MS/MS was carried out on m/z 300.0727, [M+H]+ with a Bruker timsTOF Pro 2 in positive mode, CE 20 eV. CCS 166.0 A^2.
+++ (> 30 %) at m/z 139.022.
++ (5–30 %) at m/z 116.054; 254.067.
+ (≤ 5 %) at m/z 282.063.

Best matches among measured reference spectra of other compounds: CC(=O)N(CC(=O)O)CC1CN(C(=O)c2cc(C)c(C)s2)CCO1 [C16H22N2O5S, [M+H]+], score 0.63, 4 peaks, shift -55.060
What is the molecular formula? C13H17NO3S2
Can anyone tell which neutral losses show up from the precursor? CH2O2 (formic acid (or H2O + CO)) to 254.067
Suggested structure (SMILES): CCc1ccc(C(=O)NC2(C(=O)O)CCSCC2)s1
